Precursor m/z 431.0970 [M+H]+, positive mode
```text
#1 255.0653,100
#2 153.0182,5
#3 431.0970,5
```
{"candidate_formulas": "C21H18O10 (-0.6 ppm), C15H27O8PS2 (+2.9 ppm), C24H16FN2O3P (+3.4 ppm), C20H22ClF2O4P (-3.5 ppm); 156 CHNOPSFCl formulas within 5 ppm", "formula": "C21H18O10", "fragments": "255.0653 C15H11O4+, 153.0182 C7H5O4+", "neutral_losses": "C6H8O6 (an anhydro-hexuronic acid) to 255.0653", "diagnostic_ions": "153.0182 = flavonoid A-ring RDA ion (1,3A+)", "class": "Phenylpropanoids and polyketides > Flavonoids > Flavonoid glycosides", "np_class": "Shikimates and Phenylpropanoids > Flavonoids", "smiles": "O=C(O)C1OC(Oc2cc(O)c3c(=O)cc(-c4ccccc4)oc3c2)C(O)C(O)C1O", "name": "Chrysin 7-glucuronide", "instrument": "Orbitrap ID-X", "collision_energy": "merged NCE 20/30/60"}
